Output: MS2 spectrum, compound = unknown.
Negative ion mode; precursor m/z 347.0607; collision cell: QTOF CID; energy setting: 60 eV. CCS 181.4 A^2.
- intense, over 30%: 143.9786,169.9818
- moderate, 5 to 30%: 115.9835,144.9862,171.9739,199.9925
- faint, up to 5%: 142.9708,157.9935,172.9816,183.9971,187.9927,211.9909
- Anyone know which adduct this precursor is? [M-H]-
- Give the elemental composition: C17H14ClFN2O3
- Structure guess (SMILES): O=C1NCCN(C(=O)c2cc(F)c(O)c(Cl)c2)C1c1ccccc1
- Best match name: 4-(3-chloro-5-fluoro-4-hydroxybenzoyl)-3-phenylpiperazin-2-one
